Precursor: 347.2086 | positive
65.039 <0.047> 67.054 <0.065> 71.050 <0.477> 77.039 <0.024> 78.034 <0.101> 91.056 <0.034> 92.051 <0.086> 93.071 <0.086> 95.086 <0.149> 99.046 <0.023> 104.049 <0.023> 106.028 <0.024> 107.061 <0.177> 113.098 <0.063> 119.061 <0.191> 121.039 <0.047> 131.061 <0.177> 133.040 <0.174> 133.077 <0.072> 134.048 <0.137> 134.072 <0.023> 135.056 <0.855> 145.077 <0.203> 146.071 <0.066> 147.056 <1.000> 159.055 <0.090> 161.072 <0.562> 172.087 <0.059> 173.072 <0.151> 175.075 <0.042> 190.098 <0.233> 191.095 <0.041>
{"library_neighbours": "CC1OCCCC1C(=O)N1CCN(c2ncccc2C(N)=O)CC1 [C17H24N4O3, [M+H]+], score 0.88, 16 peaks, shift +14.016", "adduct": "[M+H]+", "neutral_mass": "346.2005", "formula": "C18H26N4O3", "fragments": "190.098 C10H12N3O+; 161.072 C9H9N2O+; 147.056 C8H7N2O+; 145.077 C9H9N2+; 135.056 C7H7N2O+; 119.061 C7H7N2+; 107.061 C6H7N2+; 71.050 C4H7O+", "smiles": "CCC1OCCCC1C(=O)N1CCN(c2ncccc2C(N)=O)CC1", "instrument": "Bruker timsTOF Pro 2", "collision_energy": "60 eV", "ccs": "182.1"}
